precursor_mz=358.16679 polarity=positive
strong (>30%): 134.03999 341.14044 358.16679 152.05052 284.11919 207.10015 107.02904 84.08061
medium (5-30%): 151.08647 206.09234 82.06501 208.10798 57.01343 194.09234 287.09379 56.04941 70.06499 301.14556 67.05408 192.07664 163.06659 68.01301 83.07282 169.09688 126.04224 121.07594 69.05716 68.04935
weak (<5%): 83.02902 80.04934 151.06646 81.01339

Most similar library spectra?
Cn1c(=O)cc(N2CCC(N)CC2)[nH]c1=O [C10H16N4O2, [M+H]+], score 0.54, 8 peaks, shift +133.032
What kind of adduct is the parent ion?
[M+H]+
Possible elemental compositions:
C15H24ClF4N3 (+0.1 ppm), C21H19N5O (+1.5 ppm), C18H20FN5O2 (-1.7 ppm), C19H24N3O2P (-3.1 ppm); 29 CHNOPSFCl formulas within 5 ppm
From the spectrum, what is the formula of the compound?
C18H20FN5O2
Report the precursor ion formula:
C18H21FN5O2+
Which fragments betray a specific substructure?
84.08061 = tetrahydropyridinium (piperidine type)
Which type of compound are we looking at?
Benzonitriles
Suggested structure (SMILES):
Cn1c(=O)cc(N2CCCC(N)C2)n(Cc2cc(F)ccc2C#N)c1=O
Title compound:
Trelagliptin
Instrument:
Orbitrap ID-X, MSn scans merged into one pseudo-MS2
Which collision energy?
merged NCE 20/30/40/60
